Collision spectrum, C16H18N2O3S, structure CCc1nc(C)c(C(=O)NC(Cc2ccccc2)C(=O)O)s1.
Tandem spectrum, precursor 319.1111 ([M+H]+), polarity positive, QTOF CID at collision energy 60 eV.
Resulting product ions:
mz,intensity
70.996,35
73.011,29
77.039,3
91.055,2
98.990,3
99.027,2
100.022,6
103.055,8
112.022,3
113.030,100
120.082,11
126.038,11
127.046,43
128.053,33
140.053,7
154.033,15
